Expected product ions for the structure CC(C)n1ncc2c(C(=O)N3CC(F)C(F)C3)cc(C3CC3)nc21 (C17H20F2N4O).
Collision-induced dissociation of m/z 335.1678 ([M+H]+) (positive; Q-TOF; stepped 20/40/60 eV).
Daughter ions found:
peak 91.0310 3 | peak 104.0496 3 | peak 117.0575 3 | peak 130.0651 2 | peak 131.0611 5 | peak 132.0712 12 | peak 134.0415 3 [C5H6F2NO+] | peak 158.0717 13 [C9H8N3+] | peak 159.0791 17 | peak 160.0862 11 [C9H10N3+] | peak 186.0667 6 [C10H8N3O+] | peak 188.0811 3 [C10H10N3O+] | peak 219.1038 2 [C11H12FN4+] | peak 225.1124 4 [C13H13N4+] | peak 253.1089 8 [C14H13N4O+] | peak 265.1254 2 [C13H15F2N4+] | peak 293.1215 97 [C14H15F2N4O+] | peak 321.1635 2 | peak 335.1688 100 [C17H21F2N4O+]
